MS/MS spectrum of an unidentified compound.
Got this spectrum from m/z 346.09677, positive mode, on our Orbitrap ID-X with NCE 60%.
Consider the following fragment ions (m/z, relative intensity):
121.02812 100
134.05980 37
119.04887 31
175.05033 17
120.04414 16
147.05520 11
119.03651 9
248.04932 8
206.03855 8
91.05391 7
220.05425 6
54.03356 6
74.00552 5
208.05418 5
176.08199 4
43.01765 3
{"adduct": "[M+H]+", "formula": "C15H15N5O3S", "smiles": "n1nc(-c2ccc(O)cc2)n(C)c1SCC(=O)Nc1cc(C)on1"}
